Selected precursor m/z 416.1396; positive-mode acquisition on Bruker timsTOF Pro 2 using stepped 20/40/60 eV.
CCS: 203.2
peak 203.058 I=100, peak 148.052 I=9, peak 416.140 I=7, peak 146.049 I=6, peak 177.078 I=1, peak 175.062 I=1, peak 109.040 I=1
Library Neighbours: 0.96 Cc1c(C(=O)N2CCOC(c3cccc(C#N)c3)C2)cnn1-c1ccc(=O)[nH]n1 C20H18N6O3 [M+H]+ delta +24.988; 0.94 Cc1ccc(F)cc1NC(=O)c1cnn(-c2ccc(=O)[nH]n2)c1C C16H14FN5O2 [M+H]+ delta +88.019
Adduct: [M+H]+
Candidate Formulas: C17H28Cl2FNO5 (-1.3 ppm), C19H21N5O4S (+2.2 ppm), C16H19F2N5O6 (+4.8 ppm), C11H23ClF5N7S (-5.1 ppm), C18H24F2N3O2PS (+6.8 ppm); 171 CHNOPSFCl formulas within 10 ppm
Formula: C19H21N5O4S
Smiles: CCC(CS(=O)(=O)c1ccccc1)NC(=O)c1cnn(-c2ccc(=O)[nH]n2)c1C
